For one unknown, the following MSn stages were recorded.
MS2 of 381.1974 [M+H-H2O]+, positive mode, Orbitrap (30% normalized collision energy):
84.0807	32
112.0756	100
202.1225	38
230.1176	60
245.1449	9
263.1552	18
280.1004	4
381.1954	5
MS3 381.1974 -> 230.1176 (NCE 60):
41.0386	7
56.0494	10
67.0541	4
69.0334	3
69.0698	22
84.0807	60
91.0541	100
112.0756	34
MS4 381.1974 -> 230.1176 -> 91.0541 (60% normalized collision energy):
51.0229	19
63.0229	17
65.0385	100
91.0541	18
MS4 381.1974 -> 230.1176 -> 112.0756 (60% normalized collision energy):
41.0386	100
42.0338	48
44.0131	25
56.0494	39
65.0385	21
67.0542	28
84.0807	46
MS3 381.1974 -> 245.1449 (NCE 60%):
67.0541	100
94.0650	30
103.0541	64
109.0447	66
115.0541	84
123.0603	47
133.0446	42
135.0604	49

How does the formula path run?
C23H26FN2O2+ -(C9H10FN)-> C14H16NO2+ -(C7H9NO2)-> C7H7+
C23H26FN2O2+ -(C9H10FN)-> C14H16NO2+ -(C8H6O)-> C6H10NO+
C23H26FN2O2+ -(C8H8O2)-> C15H18FN2+
- Deduce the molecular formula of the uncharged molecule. C23H27FN2O3
- Molecular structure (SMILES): CC(O)(CNC(=O)C1CCCN(C(=O)Cc2ccccc2)C1)c1ccc(F)cc1
